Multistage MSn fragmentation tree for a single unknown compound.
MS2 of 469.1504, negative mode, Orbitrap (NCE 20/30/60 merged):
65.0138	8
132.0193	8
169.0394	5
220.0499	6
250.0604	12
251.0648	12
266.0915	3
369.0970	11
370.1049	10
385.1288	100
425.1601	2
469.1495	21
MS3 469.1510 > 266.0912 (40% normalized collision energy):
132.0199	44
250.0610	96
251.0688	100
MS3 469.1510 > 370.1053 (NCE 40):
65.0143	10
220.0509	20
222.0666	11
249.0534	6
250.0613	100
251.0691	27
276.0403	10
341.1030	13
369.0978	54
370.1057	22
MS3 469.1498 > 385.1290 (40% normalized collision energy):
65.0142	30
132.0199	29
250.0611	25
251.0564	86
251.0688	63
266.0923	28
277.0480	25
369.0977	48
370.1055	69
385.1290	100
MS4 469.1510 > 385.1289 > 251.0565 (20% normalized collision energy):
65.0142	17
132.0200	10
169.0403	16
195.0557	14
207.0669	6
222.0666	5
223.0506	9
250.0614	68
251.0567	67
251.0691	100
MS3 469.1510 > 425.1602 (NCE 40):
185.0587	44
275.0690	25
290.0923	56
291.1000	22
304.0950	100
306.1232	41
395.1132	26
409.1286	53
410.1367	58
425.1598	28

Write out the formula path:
C26H21N4O5- -(CO2)-> C25H21N4O3-
{"adduct": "[M-H]-", "formula": "C26H22N4O5", "smiles": "COc1ccc(C2CC(c3c(O)cc(C)oc3=O)=Nc3c(C(=O)Nc4ccccc4)cnn32)cc1"}
